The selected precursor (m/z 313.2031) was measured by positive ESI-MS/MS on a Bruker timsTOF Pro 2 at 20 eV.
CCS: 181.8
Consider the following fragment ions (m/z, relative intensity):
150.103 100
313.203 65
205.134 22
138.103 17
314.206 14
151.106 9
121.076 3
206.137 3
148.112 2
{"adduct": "[M+H]+", "candidate_formulas": "C18H24N4O (+2.6 ppm), C17H29ClN2O (-3.3 ppm), C8H22F2N10O (+3.9 ppm), C17H28O5 (+6.9 ppm); 19 CHNOPSFCl formulas within 10 ppm", "formula": "C18H24N4O", "smiles": "Cc1cc(C)c(NC(=O)CN2Cc3c[nH]nc3C(C)C2)c(C)c1"}
